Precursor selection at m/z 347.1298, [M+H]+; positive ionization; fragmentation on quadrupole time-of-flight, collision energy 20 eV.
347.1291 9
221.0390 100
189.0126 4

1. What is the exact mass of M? 346.1212
2. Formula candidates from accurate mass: C14H29Cl2O3P (-1.8 ppm), C15H18N6O2S (+3.8 ppm), C12H19F5N4S (-7.3 ppm), C17H19ClN4O2 (+8.3 ppm); 83 CHNOPSFCl formulas within 10 ppm
3. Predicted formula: C15H18N6O2S
4. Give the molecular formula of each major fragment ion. 221.0390 C10H9N2O2S+, 189.0126 C9H5N2OS+
5. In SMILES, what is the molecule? COC(=O)c1cccn2cc(CSc3nnnn3CC(C)C)nc12
